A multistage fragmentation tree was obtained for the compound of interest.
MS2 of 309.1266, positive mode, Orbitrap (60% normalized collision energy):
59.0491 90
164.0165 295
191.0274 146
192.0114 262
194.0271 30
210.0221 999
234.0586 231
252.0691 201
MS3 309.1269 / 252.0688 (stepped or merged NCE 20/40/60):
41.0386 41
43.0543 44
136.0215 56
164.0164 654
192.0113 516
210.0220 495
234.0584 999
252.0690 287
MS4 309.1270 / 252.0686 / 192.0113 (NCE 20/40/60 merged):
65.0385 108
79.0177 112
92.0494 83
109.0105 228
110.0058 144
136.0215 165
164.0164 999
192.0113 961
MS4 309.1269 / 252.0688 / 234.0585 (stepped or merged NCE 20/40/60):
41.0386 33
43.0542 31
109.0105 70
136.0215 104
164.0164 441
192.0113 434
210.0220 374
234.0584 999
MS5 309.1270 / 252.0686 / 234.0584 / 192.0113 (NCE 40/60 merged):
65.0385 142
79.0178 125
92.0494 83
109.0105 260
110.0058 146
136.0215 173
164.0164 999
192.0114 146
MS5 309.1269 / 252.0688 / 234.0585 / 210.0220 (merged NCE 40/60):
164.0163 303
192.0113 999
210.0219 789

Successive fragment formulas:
C15H21N2O3S+, minus C3H7N gives C12H14NO3S+, minus C3H8O gives C9H6NO2S+
C15H21N2O3S+, minus C3H7N gives C12H14NO3S+, minus H2O gives C12H12NO2S+, minus C3H6 gives C9H6NO2S+
adduct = [M+H]+
formula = C15H20N2O3S
name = N-(2-METHOXYETHYL)-2-METHYL-4-OXO-5-PROPYL-4H,5H-THIENO[3,2-C]PYRIDINE-3-CARBOXAMIDE
smiles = CCCn1ccc2sc(C)c(C(=O)NCCOC)c2c1=O
